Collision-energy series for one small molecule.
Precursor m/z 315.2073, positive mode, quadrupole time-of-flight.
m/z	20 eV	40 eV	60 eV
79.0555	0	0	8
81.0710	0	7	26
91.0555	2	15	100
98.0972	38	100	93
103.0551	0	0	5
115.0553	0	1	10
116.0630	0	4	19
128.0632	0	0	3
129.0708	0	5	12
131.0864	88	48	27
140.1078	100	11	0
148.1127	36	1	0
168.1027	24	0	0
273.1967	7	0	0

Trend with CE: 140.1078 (C8H14NO+) dominant early, 91.0555 (C7H7+) dominant late.
adduct	[M+H]+
formula	C19H26N2O2
smiles	CC(=O)NC(CC1CCC1)C(=O)NC1CC(c2ccccc2)C1
